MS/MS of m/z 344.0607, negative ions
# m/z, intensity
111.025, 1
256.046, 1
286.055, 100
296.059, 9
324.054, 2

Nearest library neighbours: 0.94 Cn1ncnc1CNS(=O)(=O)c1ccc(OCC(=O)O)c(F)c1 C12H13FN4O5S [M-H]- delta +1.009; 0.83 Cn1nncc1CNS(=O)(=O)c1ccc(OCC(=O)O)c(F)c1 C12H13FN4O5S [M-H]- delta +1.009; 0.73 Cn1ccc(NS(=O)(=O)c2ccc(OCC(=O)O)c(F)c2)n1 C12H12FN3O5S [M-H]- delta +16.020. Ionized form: [M-H]-. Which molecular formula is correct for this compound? C14H16FNO6S. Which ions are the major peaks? 296.059 C13H14NO5S-, 286.055 C12H13FNO4S-. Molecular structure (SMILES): O=C(O)COc1ccc(S(=O)(=O)NCC2=CCCOC2)cc1F. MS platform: Bruker timsTOF Pro 2. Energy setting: 20 eV. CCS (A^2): 181.3.
